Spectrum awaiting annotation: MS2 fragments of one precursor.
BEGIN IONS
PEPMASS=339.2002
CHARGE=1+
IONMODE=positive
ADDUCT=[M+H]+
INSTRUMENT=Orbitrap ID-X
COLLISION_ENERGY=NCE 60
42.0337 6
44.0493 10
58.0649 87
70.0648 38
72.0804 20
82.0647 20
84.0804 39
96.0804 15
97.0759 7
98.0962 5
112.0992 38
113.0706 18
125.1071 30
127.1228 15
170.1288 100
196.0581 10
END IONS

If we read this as [M+H]+, the neutral should be 339.2002 - 1.0073 = 338.1929 Da.
A 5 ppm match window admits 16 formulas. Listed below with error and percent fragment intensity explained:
C14H25F3N4O2 -0.1 ppm, 100%
C12H22N10O2 +0.6 ppm, 100%
C12H30N6OS2 +2.0 ppm, 98%
C11H26N6O6 +4.6 ppm, 98%
C14H25F3N4O2 and C12H22N10O2 tie on the fragments. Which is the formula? C14H25F3N4O2 (-0.1 ppm, RDBE 3).
My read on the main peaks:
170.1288 C8H16N3O+, loss of C6H10F3NO
112.0992 C6H12N2+, loss of C8H14F3N2O2
84.0804 C5H10N+, loss of C9H16F3N3O2; tetrahydropyridinium (piperidine type)
70.0648 C4H8N+, loss of C10H18F3N3O2
58.0649 C3H8N+, loss of C11H18F3N3O2
Suggested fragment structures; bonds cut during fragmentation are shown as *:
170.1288 *C(=O)NCC1CN(C)CCN1C
112.0992 *C1CN(C)CCN1C
70.0648 *CCN(C)C*
The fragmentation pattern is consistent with CN1CCN(C)C(CNC(=O)N2CCC(O)(C(F)(F)F)CC2)C1, formula C14H25F3N4O2.
